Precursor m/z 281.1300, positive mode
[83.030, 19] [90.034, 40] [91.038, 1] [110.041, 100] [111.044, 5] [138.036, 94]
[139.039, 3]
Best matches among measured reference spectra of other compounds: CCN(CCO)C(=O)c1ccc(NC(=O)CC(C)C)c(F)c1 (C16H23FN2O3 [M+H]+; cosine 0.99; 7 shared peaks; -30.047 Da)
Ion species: [M+H]+
Which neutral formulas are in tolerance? C14H17FN2O3 (+1.4 ppm), C17H16N2O2 (+5.5 ppm), C7H20N8S2 (-9.0 ppm); 24 CHNOPSFCl formulas within 10 ppm
What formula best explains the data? C14H17FN2O3
Structure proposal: CC(=O)Nc1ccc(C(=O)N2CCCC2CO)cc1F
Instrument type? Bruker timsTOF Pro 2
CE: 60 eV
Collision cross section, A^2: 166.2
